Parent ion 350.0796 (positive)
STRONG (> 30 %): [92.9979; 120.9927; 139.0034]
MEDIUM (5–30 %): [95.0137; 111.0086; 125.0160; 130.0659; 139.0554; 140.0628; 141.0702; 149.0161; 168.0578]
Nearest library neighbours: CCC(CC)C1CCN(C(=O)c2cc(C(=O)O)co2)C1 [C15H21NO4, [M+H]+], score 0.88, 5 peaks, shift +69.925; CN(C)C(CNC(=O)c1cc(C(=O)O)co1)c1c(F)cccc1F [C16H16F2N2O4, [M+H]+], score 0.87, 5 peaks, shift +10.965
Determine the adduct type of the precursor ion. [M+H]+
Formula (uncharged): C17H16ClNO5
In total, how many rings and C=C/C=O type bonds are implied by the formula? 10
What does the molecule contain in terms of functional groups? carboxylic acid, amide, benzene ring, morpholine, furan, aryl chloride
Structure, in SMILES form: CC1COC(c2cccc(Cl)c2)CN1C(=O)c1cc(C(=O)O)co1
Instrument: Bruker timsTOF Pro 2
Energy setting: 60 eV
Collision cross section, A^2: 172.3
